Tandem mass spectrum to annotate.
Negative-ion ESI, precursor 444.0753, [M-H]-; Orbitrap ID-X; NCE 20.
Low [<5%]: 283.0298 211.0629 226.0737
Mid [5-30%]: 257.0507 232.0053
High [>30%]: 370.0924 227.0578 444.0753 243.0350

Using [M-H]-, the arithmetic 444.0753 + 1.0073 gives 445.0826 Da for M.
Accurate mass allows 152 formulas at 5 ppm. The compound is C20H14F3N5O2S (+1.2 ppm, 15 rings plus double bonds).
What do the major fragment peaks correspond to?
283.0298 C13H7N4O2S-, loss of C7H6F3N
257.0507 C12H9N4OS-, loss of C8H4F3NO
243.0350 C11H7N4OS-, loss of C9H6F3NO
232.0053 C9H5F3NOS-, loss of C11H8N4O
211.0629 C11H7N4O-, loss of C9H6F3NOS
Substructures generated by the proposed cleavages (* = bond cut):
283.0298 *C(=O)CSc1nc2[nH]ncc2c(=O)n1-c1ccccc1
257.0507 *CSc1nc2[nH]ncc2c(=O)n1-c1ccccc1
243.0350 *Sc1nc2[nH]ncc2c(=O)n1-c1ccccc1
232.0053 *SCC(=O)Nc1cccc(C(F)(F)F)c1
So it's O=c1c2cn[nH]c2nc(SCC(=O)Nc2cccc(C(F)(F)F)c2)n1-c1ccccc1, which fits C20H14F3N5O2S.
